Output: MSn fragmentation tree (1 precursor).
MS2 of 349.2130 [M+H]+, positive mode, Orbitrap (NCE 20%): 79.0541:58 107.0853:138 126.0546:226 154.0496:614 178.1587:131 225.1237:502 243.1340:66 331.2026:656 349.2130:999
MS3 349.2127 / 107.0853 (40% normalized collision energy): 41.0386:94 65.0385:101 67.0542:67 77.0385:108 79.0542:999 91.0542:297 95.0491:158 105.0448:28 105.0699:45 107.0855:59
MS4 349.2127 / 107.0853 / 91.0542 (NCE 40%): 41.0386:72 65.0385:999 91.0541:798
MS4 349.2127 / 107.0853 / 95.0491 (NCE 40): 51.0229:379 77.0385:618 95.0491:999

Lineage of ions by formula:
C19H29N2O4+, minus C11H18N2O4 gives C8H11+, minus CH4 gives C7H7+
1. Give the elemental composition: C19H28N2O4
2. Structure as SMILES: Cc1cc(COCC(=O)N2CC(C)(C)OC3(CC4CCC3C4)C2)no1
